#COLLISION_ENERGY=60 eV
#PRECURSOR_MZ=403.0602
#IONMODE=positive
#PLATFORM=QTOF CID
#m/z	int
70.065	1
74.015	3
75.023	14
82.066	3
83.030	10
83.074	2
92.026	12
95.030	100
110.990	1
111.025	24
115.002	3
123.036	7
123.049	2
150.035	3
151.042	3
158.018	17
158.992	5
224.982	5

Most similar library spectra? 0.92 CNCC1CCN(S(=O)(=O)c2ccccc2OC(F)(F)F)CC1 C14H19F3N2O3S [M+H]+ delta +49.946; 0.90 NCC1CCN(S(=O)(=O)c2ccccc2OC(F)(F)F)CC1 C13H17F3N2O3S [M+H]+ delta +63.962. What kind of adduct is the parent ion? [M+H]+. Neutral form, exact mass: 402.0531. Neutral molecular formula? C13H17F3N2O5S2. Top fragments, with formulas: 92.026 C6H4O+, 75.023 C6H3+, 74.015 C6H2+. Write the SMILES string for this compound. CS(=O)(=O)NC1CCCN(S(=O)(=O)c2ccccc2OC(F)(F)F)C1.
